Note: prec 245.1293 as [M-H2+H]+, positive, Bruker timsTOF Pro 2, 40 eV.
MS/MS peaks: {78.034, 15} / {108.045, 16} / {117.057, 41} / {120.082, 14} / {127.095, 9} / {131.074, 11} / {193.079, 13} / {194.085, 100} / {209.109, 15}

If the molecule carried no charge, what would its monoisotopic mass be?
246.1368
State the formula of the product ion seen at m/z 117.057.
C8H7N+
Which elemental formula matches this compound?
C14H18N2O2
Structural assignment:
c1(C#N)cccc(CNCC2(O)CCOCC2)c1
